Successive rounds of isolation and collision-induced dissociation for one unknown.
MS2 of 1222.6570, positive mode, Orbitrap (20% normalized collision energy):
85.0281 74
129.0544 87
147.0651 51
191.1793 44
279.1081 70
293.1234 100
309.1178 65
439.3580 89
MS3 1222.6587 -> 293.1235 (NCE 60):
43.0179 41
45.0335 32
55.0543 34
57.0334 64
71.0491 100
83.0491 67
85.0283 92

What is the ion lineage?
C59H100NO25+ -(C47H79NO17)-> C12H21O8+
1. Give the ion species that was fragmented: [M+NH4]+
2. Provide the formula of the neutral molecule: C59H96O25
3. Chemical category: Prenol lipids / Terpene glycosides
4. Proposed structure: CC1OC(OC2C(CO)OC(OC(=O)C34CCC(C)(C)CC3C3=CCC5C6(C)CCC(OC7OCC(O)C(O)C7OC7OC(CO)C(O)C(O)C7OC7OC(C)C(O)C(O)C7O)C(C)(C)C6CCC5(C)C3(C)CC4)C(O)C2O)C(O)C(O)C1O
